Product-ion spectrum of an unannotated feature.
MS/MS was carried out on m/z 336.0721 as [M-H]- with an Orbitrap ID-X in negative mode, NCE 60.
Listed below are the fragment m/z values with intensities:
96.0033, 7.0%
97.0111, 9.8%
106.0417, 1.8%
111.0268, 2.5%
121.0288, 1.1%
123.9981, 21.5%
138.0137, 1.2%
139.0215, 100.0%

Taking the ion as [M-H]-, the neutral mass is 336.0721 + 1.0073 = 337.0794 Da.
formula_candidates=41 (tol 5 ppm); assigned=C16H19NO3S2; error=-3.7 ppm; rdbe=8
With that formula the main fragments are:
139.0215 C7H7OS-, loss of C9H11NO2S
123.9981 C6H4OS-, loss of C10H14NO2S
97.0111 C5H5S-, loss of C11H13NO3S
96.0033 C5H4S-, loss of C11H14NO3S
The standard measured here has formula C16H19NO3S2 and structure CC(=O)c1ccc(CCNS(=O)(=O)CCc2ccccc2)s1.
